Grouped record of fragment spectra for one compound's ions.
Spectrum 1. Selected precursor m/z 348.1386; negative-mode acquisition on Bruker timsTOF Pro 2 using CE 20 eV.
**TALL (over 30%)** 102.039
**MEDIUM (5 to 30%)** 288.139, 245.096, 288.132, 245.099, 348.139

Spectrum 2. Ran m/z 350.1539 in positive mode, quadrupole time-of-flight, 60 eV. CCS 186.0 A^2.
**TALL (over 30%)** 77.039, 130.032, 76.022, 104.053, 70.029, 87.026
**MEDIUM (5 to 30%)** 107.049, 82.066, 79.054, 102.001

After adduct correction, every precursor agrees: 349.1459 from 348.1386 as [M-H]-; 349.1466 from 350.1539 as [M+H]+.
1. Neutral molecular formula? C17H23N3O3S
2. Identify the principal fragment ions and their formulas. from the [M-H]- precursor, 102.039 C4H8NS-
3. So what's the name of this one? N-[1-(2-phenoxyacetyl)pyrrolidin-3-yl]thiomorpholine-4-carboxamide
4. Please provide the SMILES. O=C(COc1ccccc1)N1CCC(NC(=O)N2CCSCC2)C1
